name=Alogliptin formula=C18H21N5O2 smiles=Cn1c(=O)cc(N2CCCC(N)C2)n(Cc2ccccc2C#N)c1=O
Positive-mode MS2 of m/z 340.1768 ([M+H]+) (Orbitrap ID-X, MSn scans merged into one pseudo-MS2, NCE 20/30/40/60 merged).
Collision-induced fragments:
116.0493:100[C8H6N+] 89.0384:54[C7H5+] 266.1284:42[C16H16N3O+] 340.1764:31[C18H22N5O2+] 323.1502:31[C18H19N4O2+] 63.0228:25[C5H3+] 208.1079:23[C10H14N3O2+] 134.0598:22 207.1001:10[C10H13N3O2+] 84.0806:8[C5H10N+] 206.0923:5[C10H12N3O2+] 194.0922:5[C9H12N3O2+] 82.0649:4[C5H8N+] 151.0864:4 131.0728:4 90.0337:3 68.0129:3 83.0727:3[C5H9N+] 64.0181:3 65.0384:2[C5H5+]
